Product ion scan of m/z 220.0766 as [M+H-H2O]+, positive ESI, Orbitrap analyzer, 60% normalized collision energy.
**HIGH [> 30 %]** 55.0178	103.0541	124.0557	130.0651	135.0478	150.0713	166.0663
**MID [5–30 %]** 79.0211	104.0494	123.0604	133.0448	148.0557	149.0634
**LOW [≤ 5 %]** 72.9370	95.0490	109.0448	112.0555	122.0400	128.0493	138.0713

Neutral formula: C12H12FNO3. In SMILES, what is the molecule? C1(=O)CCc2cc(F)ccc2N1CCC(=O)O.
